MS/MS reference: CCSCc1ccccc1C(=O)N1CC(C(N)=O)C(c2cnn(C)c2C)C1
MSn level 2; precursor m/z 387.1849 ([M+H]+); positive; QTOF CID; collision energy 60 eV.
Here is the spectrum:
# big peaks [>30%]
91.054 151.022
# mid-size peaks [5-30%]
118.042 153.019
# small peaks [<5%]
90.047 146.060
